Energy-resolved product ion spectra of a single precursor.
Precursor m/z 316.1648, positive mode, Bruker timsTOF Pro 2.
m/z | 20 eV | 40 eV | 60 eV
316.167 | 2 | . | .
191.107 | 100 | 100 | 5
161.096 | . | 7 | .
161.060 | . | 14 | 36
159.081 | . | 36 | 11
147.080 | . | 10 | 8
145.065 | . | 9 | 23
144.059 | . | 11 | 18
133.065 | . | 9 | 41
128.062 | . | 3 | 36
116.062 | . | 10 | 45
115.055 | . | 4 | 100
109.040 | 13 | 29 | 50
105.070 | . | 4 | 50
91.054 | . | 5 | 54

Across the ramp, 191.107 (C12H15O2+) is the base peak at the low end and 115.055 (C9H7+) at the high end.
{"adduct": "[M+H]+", "fragments": "191.107 C12H15O2+; 161.060 C10H9O2+; 159.081 C11H11O+; 145.065 C10H9O+; 144.059 C10H8O+; 133.065 C9H9O+; 128.062 C10H8+; 116.062 C9H8+", "formula": "C17H21N3O3", "smiles": "C=CCc1cc(CNC(=O)c2cnn(C)c2)cc(OC)c1OC", "name": "N-{[3,4-dimethoxy-5-(prop-2-en-1-yl)phenyl]methyl}-1-methyl-1H-pyrazole-4-carboxamide"}
